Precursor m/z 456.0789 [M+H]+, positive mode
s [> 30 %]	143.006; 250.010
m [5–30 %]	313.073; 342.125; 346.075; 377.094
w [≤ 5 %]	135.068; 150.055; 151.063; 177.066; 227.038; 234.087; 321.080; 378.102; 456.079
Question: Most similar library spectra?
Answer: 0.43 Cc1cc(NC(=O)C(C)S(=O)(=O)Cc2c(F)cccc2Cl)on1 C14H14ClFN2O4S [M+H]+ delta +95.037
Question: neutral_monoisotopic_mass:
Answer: 455.0718
Question: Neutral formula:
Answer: C19H19ClFN3O5S
Question: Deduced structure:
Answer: c1(OC)ccc(OC)c(-c2noc(CN(Cc3c(F)cccc3Cl)S(C)(=O)=O)n2)c1
Question: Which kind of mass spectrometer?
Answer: Orbitrap ID-X
Question: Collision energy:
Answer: NCE 20%
